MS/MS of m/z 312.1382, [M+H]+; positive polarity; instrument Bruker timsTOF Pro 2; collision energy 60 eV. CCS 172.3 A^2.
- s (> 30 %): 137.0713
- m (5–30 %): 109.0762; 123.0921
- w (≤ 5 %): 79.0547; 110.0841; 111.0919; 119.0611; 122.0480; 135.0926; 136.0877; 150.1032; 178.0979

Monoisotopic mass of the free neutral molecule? 311.1304
Precursor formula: C14H22N3O3S+
Assigned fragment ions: 137.0713 C7H9N2O+; 136.0877 C7H10N3+; 122.0480 C6H6N2O+; 119.0611 C7H7N2+; 111.0919 C6H11N2+; 110.0841 C6H10N2+; 109.0762 C6H9N2+; 79.0547 C6H7+
Formula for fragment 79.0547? C6H7+
Lost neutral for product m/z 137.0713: C7H13NO2S
What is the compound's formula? C14H21N3O3S
Double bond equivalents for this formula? 6
Which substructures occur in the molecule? amide, pyrazole
Structure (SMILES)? C=CCN(C(=O)c1c(C)nn(C)c1C)C1CCS(=O)(=O)C1
